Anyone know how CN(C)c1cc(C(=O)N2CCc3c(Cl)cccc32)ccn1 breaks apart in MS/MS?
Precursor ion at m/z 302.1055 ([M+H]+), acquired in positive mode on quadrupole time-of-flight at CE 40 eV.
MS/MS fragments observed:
302.106 25 C16H17ClN3O+
135.056 5 C7H7N2O+
122.085 100 C7H10N2+
121.077 9
107.061 10
94.066 5
80.051 6 C5H6N+
